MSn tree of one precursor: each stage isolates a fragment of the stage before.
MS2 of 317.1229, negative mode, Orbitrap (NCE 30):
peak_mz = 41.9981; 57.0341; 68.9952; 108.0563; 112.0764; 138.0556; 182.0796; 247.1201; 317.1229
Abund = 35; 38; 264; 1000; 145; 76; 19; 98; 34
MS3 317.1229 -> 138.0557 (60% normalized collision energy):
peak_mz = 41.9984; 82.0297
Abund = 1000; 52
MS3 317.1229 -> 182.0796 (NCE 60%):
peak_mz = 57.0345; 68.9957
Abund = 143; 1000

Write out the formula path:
C13H16F3N4O2- -(C6H8F3N3)-> C7H8NO2-
C13H16F3N4O2- -(C6H5N3O)-> C7H11F3NO-
{"adduct": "[M-H]-", "formula": "C13H17F3N4O2", "name": "4-hydroxy-N-(2-methylpyrimidin-4-yl)-4-(trifluoromethyl)azepane-1-carboxamide", "smiles": "Cc1nccc(NC(=O)N2CCCC(O)(C(F)(F)F)CC2)n1"}
